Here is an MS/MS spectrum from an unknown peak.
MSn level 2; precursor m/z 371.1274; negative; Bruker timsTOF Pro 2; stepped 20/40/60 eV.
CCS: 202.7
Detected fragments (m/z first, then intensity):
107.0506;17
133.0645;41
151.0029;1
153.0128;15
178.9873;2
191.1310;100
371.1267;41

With [M-H]- as the ion type, we get M = 371.1274 + 1.0073 = 372.1347.
Elemental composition C19H21ClN4O2 (-1.7 ppm, RDBE 11), picked from 106 formulas within 10 ppm.
How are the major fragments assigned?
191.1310 C10H15N4-, loss of C9H5ClO2
153.0128 C8H6ClO-, loss of C11H14N4O
107.0506 C7H7O-, loss of C12H13ClN4O
Explained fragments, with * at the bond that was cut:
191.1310 *Nc1ccc(N2CCN(C)CC2)nc1
153.0128 *C1Cc2cc(Cl)ccc2O1
Record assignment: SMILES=CN1CCN(c2ccc(NC(=O)C3Cc4cc(Cl)ccc4O3)cn2)CC1; formula=C19H21ClN4O2
